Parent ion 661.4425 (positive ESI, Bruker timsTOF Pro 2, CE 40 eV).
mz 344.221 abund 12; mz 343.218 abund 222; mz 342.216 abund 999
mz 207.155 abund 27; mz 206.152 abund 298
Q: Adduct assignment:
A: [2M+Na]+
Q: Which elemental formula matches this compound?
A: C18H29N3O2
Q: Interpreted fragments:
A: 342.216 C18H29N3NaO2+, 206.152 C11H21NNaO+
Q: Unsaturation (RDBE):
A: 6
Q: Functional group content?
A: alcohol, urea, pyrrolidine
Q: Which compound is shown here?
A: 2-(2-hydroxy-5-methylcyclohexyl)-N-[(1-methyl-1H-pyrrol-2-yl)methyl]pyrrolidine-1-carboxamide
Q: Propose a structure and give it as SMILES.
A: CC1CCC(O)C(C2CCCN2C(=O)NCc2cccn2C)C1
